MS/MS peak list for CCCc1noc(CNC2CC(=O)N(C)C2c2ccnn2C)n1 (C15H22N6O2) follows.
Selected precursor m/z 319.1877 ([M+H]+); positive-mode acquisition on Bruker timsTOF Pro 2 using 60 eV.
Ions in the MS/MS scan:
148.0878:286 147.0801:159 134.0720:337 133.0769:191 133.0637:148 132.0565:169 121.0758:412 119.0609:431 118.0531:153 109.0763:149 107.0606:139 105.0452:141 95.0611:999 94.0660:224 92.0501:194 80.0500:219
Ion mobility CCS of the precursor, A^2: 176.8
